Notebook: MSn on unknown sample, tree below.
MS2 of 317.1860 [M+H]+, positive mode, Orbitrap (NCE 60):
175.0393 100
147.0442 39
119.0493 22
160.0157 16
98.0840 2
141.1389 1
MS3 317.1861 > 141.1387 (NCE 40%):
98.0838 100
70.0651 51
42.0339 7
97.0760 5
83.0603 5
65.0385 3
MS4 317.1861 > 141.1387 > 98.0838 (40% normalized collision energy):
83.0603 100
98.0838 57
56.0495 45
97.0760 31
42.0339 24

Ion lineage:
C18H25N2O3+ -(C10H8O3)-> C8H17N2+ -(C3H7)-> C5H10N2+
1. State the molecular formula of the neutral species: C18H24N2O3
2. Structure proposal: o1cc(C(=O)N2CCN(C)CC2C(C)C)c2cc(OC)ccc12
